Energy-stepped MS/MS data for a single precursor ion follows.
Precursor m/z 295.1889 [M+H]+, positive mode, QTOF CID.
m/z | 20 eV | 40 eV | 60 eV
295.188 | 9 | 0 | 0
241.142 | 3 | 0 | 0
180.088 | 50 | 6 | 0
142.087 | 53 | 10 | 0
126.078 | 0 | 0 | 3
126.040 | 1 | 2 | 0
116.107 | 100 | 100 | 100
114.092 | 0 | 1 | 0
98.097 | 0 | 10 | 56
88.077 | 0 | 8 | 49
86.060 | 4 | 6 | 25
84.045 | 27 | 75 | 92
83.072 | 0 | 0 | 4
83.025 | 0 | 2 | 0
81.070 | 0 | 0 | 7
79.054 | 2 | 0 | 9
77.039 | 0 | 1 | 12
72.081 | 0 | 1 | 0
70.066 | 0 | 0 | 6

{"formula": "C13H22N6O2", "smiles": "n1nnn(CC2CC2)c1CNC(=O)N1CCCOCC1C"}
